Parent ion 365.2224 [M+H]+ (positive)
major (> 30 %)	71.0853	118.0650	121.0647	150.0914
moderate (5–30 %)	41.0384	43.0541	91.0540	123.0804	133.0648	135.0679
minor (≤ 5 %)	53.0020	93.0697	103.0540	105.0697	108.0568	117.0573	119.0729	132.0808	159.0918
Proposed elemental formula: C23H28N2O2
Major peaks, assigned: 150.0914 C9H12NO+, 121.0647 C8H9O+, 118.0650 C8H8N+, 71.0853 C5H11+, 43.0541 C3H7+
Do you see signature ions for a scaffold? 91.0540 = benzyl/tropylium
rdbe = 11
Which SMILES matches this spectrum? CCC(CC)C(=O)NCC(c1ccc(OC)cc1)c1c[nH]c2ccccc12
MS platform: Orbitrap ID-X
Collision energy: 60% (normalized)
